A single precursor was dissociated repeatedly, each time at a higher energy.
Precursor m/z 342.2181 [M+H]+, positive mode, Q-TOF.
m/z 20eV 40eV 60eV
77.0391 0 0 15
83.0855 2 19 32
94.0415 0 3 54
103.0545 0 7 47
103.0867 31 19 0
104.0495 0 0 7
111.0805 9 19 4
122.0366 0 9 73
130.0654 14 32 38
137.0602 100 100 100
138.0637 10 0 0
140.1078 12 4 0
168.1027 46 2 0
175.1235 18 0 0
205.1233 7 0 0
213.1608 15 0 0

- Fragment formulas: 213.1608 C11H21N2O2+, 175.1235 C11H15N2+, 168.1027 C9H14NO2+, 140.1078 C8H14NO+, 137.0602 C8H9O2+, 130.0654 C9H8N+, 111.0805 C7H11O+, 103.0867 C4H11N2O+
- Elemental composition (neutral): C20H27N3O2
- SMILES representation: CCN(C(=O)CNC(=O)CC1CCCC1)C(C)c1ccc(C#N)cc1
